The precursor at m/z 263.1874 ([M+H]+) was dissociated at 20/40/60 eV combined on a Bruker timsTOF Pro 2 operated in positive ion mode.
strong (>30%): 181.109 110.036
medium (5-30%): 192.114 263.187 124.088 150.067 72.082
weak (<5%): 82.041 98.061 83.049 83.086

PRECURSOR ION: C14H23N4O+
FRAGMENTS: 192.114 C10H14N3O+, 181.109 C8H13N4O+, 150.067 C7H8N3O+, 124.088 C6H10N3+, 110.036 C4H4N3O+, 98.061 C5H8NO+, 82.041 C3H4N3+, 72.082 C4H10N+
FORMULA: C14H22N4O
RDBE: 6
GROUPS: urea; pyrazole
SMILES: C=CCN(C)C(=O)Nc1ccnn1C1CCCCC1
